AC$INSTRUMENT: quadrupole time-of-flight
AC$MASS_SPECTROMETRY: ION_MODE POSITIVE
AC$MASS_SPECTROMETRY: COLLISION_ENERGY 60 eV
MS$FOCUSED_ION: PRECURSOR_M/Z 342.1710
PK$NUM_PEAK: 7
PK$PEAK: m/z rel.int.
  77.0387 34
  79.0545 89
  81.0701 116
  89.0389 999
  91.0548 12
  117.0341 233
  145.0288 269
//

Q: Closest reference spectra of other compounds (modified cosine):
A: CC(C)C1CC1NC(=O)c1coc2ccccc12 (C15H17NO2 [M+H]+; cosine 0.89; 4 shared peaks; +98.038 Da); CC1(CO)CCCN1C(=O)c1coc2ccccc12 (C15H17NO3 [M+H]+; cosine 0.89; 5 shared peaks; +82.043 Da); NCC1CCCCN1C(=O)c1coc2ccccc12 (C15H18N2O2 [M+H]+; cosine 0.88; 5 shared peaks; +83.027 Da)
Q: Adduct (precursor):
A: [M+H]+
Q: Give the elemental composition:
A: C20H23NO4
Q: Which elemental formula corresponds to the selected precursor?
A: C20H24NO4+
Q: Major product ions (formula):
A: 145.0288 C9H5O2+, 117.0341 C8H5O+, 81.0701 C6H9+
Q: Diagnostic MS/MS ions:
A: 77.0387 = phenyl
Q: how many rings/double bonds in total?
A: 10
Q: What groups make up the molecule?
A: amide, benzene ring, morpholine
Q: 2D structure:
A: c1(C(=O)N2CC(C)(C)OC3(CCCC3)C2)cc2ccccc2c(=O)o1
